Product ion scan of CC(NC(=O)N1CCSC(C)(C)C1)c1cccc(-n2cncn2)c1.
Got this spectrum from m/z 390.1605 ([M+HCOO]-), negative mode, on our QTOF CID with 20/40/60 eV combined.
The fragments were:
- high (above 30% of base peak): 130.0690 [C6H12NS-]; 344.1548 [C17H22N5OS-]
- mid (5-30%): 143.0614 [C9H7N2-]; 144.0565 [C8H6N3-]; 186.0672 [C10H8N3O-]; 213.0781 [C11H9N4O-]; 256.1207 [C13H14N5O-]; 284.1512 [C15H18N5O-]
- low (below 5%): 198.0531
